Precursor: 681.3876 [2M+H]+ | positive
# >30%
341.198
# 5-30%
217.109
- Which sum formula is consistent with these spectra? C19H24N4O2
- Substructure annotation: urea, benzene ring
- Report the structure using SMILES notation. C(C(C)C)C1CC1c1nc(-c2ccc(N3CCCNC3=O)cc2)no1
- Instrument: Bruker timsTOF Pro 2
- Collision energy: 20/40/60 eV combined
- CCS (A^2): 277.2
